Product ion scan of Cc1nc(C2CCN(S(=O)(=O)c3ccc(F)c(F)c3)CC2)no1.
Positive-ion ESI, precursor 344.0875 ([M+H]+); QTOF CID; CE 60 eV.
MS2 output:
80.0495 (999, C5H6N+), 81.0574 (219, C5H7N+), 82.0526 (200, C4H6N2+), 82.0656 (460, C5H8N+), 83.0606 (206, C4H7N2+), 95.0605 (386, C5H7N2+), 96.0560 (326), 96.0684 (132, C5H8N2+), 97.0763 (480, C5H9N2+), 107.0605 (549, C6H7N2+), 108.0686 (381, C6H8N2+), 109.0752 (278, C6H9N2+), 113.0201 (932, C6H3F2+), 124.0873 (256, C6H10N3+), 125.0947 (188), 141.0258 (141)
